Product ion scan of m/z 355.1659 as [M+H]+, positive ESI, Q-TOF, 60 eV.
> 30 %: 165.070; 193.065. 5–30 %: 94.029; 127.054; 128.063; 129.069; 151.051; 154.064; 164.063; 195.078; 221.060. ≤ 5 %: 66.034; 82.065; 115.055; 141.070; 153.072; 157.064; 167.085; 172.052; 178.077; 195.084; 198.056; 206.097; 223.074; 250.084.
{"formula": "C20H22N2O4", "groups": "ester; methoxy; urea; benzene ring", "smiles": "CCOc1ccc2ccccc2c1C1NC(=O)N(C)C(C)=C1C(=O)OC"}
